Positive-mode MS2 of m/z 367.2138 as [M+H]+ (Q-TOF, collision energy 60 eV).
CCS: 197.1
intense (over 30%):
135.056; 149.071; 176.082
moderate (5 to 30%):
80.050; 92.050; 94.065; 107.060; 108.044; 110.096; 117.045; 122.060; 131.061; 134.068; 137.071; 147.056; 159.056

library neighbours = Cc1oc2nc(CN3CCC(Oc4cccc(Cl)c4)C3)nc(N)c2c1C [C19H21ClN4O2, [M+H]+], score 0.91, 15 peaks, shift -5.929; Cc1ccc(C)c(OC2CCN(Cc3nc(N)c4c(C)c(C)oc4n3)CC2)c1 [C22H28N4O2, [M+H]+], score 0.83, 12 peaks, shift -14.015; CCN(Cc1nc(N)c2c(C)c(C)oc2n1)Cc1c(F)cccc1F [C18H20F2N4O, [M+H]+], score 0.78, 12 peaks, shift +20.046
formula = C21H26N4O2
fragments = 176.082 C9H10N3O+, 149.071 C8H9N2O+, 147.056 C8H7N2O+, 110.096 C7H12N+, 92.050 C6H6N+
smiles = Cc1oc2nc(CN3CCC(COc4ccccc4)CC3)nc(N)c2c1C
